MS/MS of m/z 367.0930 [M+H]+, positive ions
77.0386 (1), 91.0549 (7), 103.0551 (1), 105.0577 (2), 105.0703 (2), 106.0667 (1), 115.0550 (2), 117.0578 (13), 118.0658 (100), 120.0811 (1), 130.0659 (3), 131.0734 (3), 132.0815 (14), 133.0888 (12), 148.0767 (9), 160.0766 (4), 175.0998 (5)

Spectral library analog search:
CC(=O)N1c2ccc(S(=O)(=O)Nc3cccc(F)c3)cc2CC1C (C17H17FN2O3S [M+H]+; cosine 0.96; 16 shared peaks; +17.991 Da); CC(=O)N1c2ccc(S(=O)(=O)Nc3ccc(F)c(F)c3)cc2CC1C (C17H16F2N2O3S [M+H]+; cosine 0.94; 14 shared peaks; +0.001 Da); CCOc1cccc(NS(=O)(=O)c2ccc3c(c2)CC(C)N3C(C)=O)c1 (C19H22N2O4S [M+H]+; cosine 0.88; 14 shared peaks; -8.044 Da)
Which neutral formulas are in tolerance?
C16H15FN2O7 (-1.7 ppm), C17H16F2N2O3S (+2.1 ppm), C10H19N6O5PS (-4.9 ppm), C11H19ClN6O4S (-5.4 ppm), C10H19ClF3N4O3P (+6.0 ppm); 154 CHNOPSFCl formulas within 10 ppm
Molecular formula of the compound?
C17H16F2N2O3S
Top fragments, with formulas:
133.0888 C9H11N+, 117.0578 C8H7N+
Any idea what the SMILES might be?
CC(=O)N1c2ccc(S(=O)(=O)Nc3cc(F)cc(F)c3)cc2CC1C
Instrument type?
Bruker timsTOF Pro 2
CE:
60 eV
Collision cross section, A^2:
187.4
